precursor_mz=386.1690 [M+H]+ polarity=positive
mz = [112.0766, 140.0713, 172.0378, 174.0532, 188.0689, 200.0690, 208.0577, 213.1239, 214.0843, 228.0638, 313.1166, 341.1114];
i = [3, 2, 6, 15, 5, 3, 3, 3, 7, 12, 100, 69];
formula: C18H22F3N3O3
precursor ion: C18H23F3N3O3+
fragments: 341.1114 C16H16F3N2O3+, 313.1166 C15H16F3N2O2+, 228.0638 C11H9F3NO+, 214.0843 C11H11F3N+, 200.0690 C10H9F3N+, 188.0689 C9H9F3N+, 174.0532 C8H7F3N+, 172.0378 C8H5F3N+
smiles: CCNC(=O)CN(CC)C(=O)C1CC(=O)N(c2cccc(C(F)(F)F)c2)C1
instrument: Bruker timsTOF Pro 2
collision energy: 20/40/60 eV combined
ccs: 188.5
